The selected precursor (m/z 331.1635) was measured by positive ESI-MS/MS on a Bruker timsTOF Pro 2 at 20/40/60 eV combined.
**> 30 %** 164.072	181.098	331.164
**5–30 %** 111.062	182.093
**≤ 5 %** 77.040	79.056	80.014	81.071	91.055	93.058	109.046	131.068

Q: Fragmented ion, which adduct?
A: [M+H]+
Q: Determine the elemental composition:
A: C16H21F3N2O2
Q: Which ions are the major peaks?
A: 181.098 C9H13N2O2+, 164.072 C9H10NO2+, 131.068 C7H9F2+
Q: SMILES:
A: O=C(NC1CCCC(C(F)(F)F)C1)c1noc2c1CCCCC2
